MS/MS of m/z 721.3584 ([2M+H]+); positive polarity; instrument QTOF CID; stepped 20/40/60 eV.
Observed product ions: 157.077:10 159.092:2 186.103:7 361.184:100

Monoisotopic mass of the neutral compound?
360.1762
So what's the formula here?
C19H22F2N4O
What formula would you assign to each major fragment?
361.184 C19H23F2N4O+; 186.103 C11H12N3+; 157.077 C7H10FN2O+
Can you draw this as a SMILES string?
O=C(NC1CCC(C(F)F)CC1)N1Cc2cnn(-c3ccccc3)c2C1
